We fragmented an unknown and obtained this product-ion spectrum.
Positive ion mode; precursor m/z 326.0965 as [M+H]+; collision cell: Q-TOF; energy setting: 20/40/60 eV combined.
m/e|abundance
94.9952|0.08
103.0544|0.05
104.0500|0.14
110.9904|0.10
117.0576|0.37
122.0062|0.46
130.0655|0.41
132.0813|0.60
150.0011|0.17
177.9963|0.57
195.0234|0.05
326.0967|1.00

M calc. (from [M+H]+): 326.0965 - 1.0073 = 325.0892 Da
Accurate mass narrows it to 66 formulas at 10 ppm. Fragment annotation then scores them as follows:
C14H16FN3O3S -1.3 ppm, 98%
C17H15N3O2S +2.2 ppm, 98%
C15H20NO3PS -2.9 ppm, 98%
Parsimony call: C17H15N3O2S (+2.2 ppm, RDBE 12) beats C14H16FN3O3S, which covers the fragments equally but needs more heteroatom kinds.
The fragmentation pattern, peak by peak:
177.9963 C8H4NO2S+, loss of C9H12N2
150.0011 C7H4NOS+, loss of C10H12N2O
132.0813 C9H10N+, loss of C8H6N2O2S
130.0655 C9H8N+, loss of C8H8N2O2S
122.0062 C6H4NS+, loss of C11H12N2O2
117.0576 C8H7N+, loss of C9H9N2O2S
104.0500 C7H6N+, loss of C10H10N2O2S
103.0544 C8H7+, loss of C9H9N3O2S
Fragmentation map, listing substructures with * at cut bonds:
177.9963 *C(=O)c1ncoc1-c1cccs1
150.0011 *c1ncoc1-c1cccs1
132.0813 *CC1(c2ccncc2)CC1
130.0655 *CC1(c2ccncc2)CC1
Identified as n1ccc(C2(CNC(=O)c3ncoc3-c3cccs3)CC2)cc1 (molecular formula C17H15N3O2S).
